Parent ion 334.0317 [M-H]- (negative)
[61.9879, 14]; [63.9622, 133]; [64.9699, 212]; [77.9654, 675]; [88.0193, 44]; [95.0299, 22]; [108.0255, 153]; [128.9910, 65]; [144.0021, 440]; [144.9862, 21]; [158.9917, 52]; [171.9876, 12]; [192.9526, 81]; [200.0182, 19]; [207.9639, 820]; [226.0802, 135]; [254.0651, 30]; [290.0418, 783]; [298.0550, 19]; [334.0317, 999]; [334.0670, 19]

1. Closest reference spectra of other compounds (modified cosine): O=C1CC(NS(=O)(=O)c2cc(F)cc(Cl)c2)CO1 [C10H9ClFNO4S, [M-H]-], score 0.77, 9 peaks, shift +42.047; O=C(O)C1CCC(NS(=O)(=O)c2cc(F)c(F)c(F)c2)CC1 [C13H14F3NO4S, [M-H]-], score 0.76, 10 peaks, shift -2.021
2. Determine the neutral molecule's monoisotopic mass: 335.0394
3. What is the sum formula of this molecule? C13H15ClFNO4S
4. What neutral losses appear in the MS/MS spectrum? CO2 (carbon dioxide) to 290.0418
5. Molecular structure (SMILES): O=C(O)CCC1CCCN1S(=O)(=O)c1cc(F)ccc1Cl
6. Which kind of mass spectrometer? Orbitrap ID-X, MSn scans merged into one pseudo-MS2
7. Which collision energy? stepped or merged NCE 20/30/40/60
